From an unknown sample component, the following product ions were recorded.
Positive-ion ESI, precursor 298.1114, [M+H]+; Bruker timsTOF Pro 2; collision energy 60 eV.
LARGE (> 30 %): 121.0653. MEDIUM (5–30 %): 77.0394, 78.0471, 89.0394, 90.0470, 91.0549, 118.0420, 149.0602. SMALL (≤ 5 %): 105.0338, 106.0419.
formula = C14H19NO4S
smiles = COC(=O)c1ccc(CN(C)C2CCS(=O)(=O)C2)cc1
